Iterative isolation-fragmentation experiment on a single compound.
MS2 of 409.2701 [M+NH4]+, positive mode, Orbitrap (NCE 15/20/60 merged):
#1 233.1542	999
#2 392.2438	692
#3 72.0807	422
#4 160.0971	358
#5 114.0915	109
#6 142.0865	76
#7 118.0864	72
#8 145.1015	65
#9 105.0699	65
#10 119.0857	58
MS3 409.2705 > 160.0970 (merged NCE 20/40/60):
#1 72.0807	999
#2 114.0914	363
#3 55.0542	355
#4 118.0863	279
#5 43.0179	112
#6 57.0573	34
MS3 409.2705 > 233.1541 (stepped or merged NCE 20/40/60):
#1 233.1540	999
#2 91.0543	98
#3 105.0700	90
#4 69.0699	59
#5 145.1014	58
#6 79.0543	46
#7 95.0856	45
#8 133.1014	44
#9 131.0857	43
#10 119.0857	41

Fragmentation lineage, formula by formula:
C22H37N2O5+ -(C15H23NO2)-> C7H14NO3+
C22H37N2O5+ -(C7H16N2O3)-> C15H21O2+
Elemental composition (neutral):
C22H33NO5
Origin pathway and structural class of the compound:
Terpenoids > Sesquiterpenoids > Drimane sesquiterpenoids
Compound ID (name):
Purpuride
Q: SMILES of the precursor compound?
CC(=O)NC(C(=O)OC1CCC(C)(C)C2CCC3=C(COC3=O)C12C)C(C)C
